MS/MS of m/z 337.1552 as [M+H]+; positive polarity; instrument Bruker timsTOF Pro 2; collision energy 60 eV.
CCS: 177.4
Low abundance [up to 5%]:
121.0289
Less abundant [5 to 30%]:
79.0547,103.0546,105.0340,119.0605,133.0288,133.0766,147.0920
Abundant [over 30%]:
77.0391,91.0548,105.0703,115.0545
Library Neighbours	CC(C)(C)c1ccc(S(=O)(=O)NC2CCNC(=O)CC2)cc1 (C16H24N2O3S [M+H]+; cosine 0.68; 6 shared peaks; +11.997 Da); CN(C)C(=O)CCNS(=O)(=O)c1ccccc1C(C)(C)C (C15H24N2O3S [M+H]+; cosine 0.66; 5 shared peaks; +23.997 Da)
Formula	C20H20N2O3
Smiles	CN1C(=O)CCN(C(=O)c2ccccc2OC2CC2)c2ccccc21
